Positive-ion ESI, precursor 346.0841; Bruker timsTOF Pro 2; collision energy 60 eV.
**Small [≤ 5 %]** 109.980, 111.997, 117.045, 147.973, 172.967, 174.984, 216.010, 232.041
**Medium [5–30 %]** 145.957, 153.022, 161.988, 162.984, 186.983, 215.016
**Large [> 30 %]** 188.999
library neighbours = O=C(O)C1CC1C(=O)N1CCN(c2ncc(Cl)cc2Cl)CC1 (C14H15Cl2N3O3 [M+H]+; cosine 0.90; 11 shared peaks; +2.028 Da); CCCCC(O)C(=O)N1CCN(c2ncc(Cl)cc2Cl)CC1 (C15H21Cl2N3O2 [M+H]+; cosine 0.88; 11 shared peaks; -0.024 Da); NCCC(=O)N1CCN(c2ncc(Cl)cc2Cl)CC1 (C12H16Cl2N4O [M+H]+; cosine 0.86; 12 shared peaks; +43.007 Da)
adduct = [M+H]+
neutral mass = 345.0759
formula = C13H17Cl2N5O2
precursor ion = C13H18Cl2N5O2+
fragments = 215.016 C9H9Cl2N2+; 188.999 C7H7Cl2N2+; 186.983 C7H5Cl2N2+; 162.984 C5H5Cl2N2+; 145.957 C5H2Cl2N+
smiles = NC(=O)NCCC(=O)N1CCN(c2ncc(Cl)cc2Cl)CC1
name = {3-[4-(3,5-dichloropyridin-2-yl)piperazin-1-yl]-3-oxopropyl}urea
